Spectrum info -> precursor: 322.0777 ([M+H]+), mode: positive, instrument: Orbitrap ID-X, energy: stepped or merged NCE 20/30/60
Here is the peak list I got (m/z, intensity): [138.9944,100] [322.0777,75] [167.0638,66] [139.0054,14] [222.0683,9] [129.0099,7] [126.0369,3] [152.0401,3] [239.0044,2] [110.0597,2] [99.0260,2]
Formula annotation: C15H16ClN3OS
2D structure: Cc1nnc(C2CCCN(C(=O)c3ccc(Cl)cc3)C2)s1
